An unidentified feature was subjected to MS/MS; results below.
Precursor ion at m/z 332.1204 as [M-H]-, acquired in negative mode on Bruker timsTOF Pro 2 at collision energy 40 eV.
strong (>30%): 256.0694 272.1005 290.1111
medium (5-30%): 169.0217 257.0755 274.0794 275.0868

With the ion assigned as [M-H]-, the free molecule has mass 332.1204 + 1.0073 = 333.1277.
Formula: C17H17F2N3O2, -3.6 ppm, RDBE 10 (one of 56 candidates at 10 ppm).
Annotated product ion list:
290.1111 C15H14F2N3O-, loss of ketene (C2H2O)
272.1005 C15H12F2N3-, loss of C2H4O2
257.0755 C14H10FN2O2-, loss of C3H6FN
256.0694 C14H8F2N3-, loss of C3H8O2
169.0217 C7H3F2N2O-, loss of C10H13NO
Fragment-to-structure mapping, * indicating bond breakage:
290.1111 *Nc1cc(F)c(F)cc1NC(=O)c1cccc(N(C)C)c1
Top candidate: 3-(dimethylamino)-N-(2-acetamido-4,5-difluorophenyl)benzamide, C17H17F2N3O2, SMILES CC(=O)Nc1cc(F)c(F)cc1NC(=O)c1cccc(N(C)C)c1
